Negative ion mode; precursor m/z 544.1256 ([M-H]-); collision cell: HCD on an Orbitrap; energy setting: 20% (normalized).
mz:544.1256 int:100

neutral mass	545.1345
formula	C25H22F3N5O4S
class	Pyridines and derivatives / Pyrazolylpyridines
smiles	c1ccc(C(F)(F)F)cc1-n1c(C)c(-c2ccnn2C)cc(C(=O)NCc2ccc(S(C)(=O)=O)cn2)c1=O
